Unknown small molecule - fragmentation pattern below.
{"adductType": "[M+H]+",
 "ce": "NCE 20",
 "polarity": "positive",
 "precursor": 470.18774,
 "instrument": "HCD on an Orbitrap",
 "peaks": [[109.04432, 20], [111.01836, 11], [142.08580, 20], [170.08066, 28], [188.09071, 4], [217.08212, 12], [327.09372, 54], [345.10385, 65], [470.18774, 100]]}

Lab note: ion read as [M+H]+, so M = 470.18774 - 1.0073 = 469.1805 Da.
The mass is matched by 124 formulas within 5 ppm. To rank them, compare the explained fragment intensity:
C19H26F2N7O3P +0.4 ppm, 100%
C25H25F2N3O4 -1.8 ppm, 100%
C21H24FN9OS -0.8 ppm, 93%
Candidate C25H25F2N3O4 preferred (-1.8 ppm, RDBE 14); candidates such as C19H26F2N7O3P achieve the same coverage only with more heteroatom kinds.
So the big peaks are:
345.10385 C21H14FN2O2+, loss of C4H12FNO2
327.09372 C18H13F2N2O2+, loss of C7H13NO2
170.08066 C8H12NO3+, loss of C17H14F2N2O
142.08580 C7H12NO2+, loss of C18H14F2N2O2
109.04432 C7H6F+, loss of C18H20FN3O4; fluorobenzyl
These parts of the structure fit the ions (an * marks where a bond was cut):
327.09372 *C(=O)c1cn(Cc2cccc(F)c2)nc1OCc1cccc(F)c1
170.08066 *C(=O)N1CCC(C(=O)OC)CC1
142.08580 *N1CCC(C(=O)OC)CC1
The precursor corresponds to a C25H25F2N3O4 species with structure COC(=O)C1CCN(C(=O)c2cn(Cc3cccc(F)c3)nc2OCc2cccc(F)c2)CC1.
